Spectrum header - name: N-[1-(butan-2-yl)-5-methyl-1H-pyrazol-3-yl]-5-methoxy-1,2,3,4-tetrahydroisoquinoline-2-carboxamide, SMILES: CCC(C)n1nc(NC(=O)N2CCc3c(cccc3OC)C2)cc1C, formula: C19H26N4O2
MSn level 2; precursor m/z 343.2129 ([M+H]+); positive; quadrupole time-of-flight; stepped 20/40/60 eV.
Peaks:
peaks = [(77.039, 2, "C6H5+"), (79.054, 3, "C6H7+"), (91.055, 5, "C7H7+"), (96.056, 6, "C4H6N3+"), (103.055, 2, "C8H7+"), (105.070, 13, "C8H9+"), (115.055, 3, "C9H7+"), (117.058, 6, "C8H7N+"), (117.071, 3, "C9H9+"), (124.051, 83, "C5H6N3O+"), (132.082, 8, "C9H10N+"), (135.081, 38, "C9H11O+"), (147.078, 9), (149.084, 4, "C7H9N4+"), (164.108, 63, "C10H14NO+"), (175.063, 4), (180.114, 39, "C9H14N3O+"), (190.087, 7, "C11H12NO2+"), (287.150, 4, "C15H19N4O2+"), (343.214, 100, "C19H27N4O2+")]
